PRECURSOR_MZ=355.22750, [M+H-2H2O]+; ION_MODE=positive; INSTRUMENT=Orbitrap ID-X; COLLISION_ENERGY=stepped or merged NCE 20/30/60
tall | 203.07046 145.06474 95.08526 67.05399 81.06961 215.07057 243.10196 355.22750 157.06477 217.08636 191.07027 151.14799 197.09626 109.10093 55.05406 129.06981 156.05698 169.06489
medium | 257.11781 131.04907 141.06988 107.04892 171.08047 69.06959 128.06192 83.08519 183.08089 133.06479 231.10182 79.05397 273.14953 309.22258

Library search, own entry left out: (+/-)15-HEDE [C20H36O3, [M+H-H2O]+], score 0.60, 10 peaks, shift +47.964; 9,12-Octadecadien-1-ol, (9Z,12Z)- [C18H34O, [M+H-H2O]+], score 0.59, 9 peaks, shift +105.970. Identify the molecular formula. C23H34O5. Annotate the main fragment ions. 243.10196 C15H15O3+; 215.07057 C13H11O3+; 203.07046 C12H11O3+; 157.06477 C11H9O+; 145.06474 C10H9O+; 95.08526 C7H11+; 81.06961 C6H9+; 67.05399 C5H7+. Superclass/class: Benzenoids > Benzene and substituted derivatives > Phenoxyacetic acid derivatives. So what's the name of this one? Treprostinil. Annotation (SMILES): OC(=O)COc1cccc2c1CC1CC(O)C(CCC(O)CCCCC)C1C2.
